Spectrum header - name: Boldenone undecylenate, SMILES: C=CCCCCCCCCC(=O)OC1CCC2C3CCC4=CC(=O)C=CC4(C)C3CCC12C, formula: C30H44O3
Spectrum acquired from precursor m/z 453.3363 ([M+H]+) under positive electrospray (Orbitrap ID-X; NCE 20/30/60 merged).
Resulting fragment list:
n|m/z (Th)|abundance|assignment
1|55.054|170|C4H7+
2|67.054|430|C5H7+
3|79.054|235|C6H7+
4|81.070|305|C6H9+
5|93.070|303|C7H9+
6|107.085|209|C8H11+
7|121.065|518|C8H9O+
8|135.117|999|C10H15+
9|147.080|138|C10H11O+
10|149.132|505|C11H17+
11|173.096|153|C12H13O+
12|269.191|280|C19H25O+
